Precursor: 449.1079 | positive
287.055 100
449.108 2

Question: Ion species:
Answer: [M+H]+
Question: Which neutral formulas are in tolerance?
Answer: C21H20O11 (+0.1 ppm), C10H22ClF4N6O5P (-1.7 ppm), C13H18F2N10O2S2 (-3.9 ppm), C14H25FN2O9S2 (+4.6 ppm); 169 CHNOPSFCl formulas within 5 ppm
Question: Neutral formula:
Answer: C21H20O11
Question: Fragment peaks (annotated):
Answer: 287.055 C15H11O6+
Question: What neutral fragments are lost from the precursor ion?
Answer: C6H10O5 (an anhydrohexose) to 287.055
Question: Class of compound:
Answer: Flavonoid glycosides
Question: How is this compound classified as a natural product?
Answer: Shikimates and Phenylpropanoids / Flavonoids / Flavonols
Question: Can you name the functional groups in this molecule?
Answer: phenol; alcohol; glycoside; benzene ring
Question: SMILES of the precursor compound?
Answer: C(O)C1OC(Oc2cc(O)c3c(=O)c(O)c(-c4ccc(O)cc4)oc3c2)C(O)C(O)C1O
Question: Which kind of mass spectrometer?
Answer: Orbitrap ID-X
Question: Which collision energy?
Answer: 20% (normalized)
